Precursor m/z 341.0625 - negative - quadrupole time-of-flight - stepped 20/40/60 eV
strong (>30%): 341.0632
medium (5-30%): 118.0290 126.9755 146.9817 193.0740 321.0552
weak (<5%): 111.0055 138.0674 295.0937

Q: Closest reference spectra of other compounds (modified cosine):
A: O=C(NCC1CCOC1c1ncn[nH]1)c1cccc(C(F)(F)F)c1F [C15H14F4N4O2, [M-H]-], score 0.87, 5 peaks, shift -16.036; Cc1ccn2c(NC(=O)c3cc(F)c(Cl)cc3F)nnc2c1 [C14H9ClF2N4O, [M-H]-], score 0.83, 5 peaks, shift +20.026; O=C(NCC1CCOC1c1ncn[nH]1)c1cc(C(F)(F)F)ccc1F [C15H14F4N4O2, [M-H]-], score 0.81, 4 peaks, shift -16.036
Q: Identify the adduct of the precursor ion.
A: [M-H]-
Q: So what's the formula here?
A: C14H13ClF2N4O2
Q: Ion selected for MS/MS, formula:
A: C14H12ClF2N4O2-
Q: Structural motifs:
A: amide, benzene ring, aryl fluoride, aryl chloride
Q: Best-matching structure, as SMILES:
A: O=C(NCC1CCOC1c1ncn[nH]1)c1cc(F)c(Cl)cc1F
Q: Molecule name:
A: 4-chloro-2,5-difluoro-N-{[(2S,3S)-2-(1H-1,2,4-triazol-5-yl)oxolan-3-yl]methyl}benzamide
